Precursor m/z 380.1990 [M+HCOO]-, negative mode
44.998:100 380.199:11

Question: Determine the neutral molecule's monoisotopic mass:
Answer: 335.2009
Question: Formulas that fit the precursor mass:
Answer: C18H26FN3O2 (-0.3 ppm), C19H30NO2P (-1.8 ppm), C13H27ClFN7 (+2.2 ppm), C20H30ClNO (-2.4 ppm), C13H26F5N3O (+3.6 ppm); 10 CHNOPSFCl formulas within 5 ppm
Question: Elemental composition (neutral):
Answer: C18H26FN3O2
Question: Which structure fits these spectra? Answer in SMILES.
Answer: O=C1CC(CNC(=O)NC(CC)CC)CN1Cc1ccc(F)cc1
Question: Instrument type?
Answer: Orbitrap ID-X
Question: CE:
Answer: NCE 15%
